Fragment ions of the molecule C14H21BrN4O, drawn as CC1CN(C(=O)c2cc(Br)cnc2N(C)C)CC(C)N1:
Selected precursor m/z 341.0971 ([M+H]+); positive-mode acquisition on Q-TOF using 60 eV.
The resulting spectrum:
m/z | RA
:-: | :-:
226.982 | 23
198.987 | 21
183.964 | 8
172.971 | 7
171.976 | 10
170.956 | 5
169.961 | 16
157.960 | 25
155.945 | 100
128.933 | 5
119.061 | 28
93.058 | 8
92.037 | 4
79.042 | 8
78.034 | 6
76.018 | 9
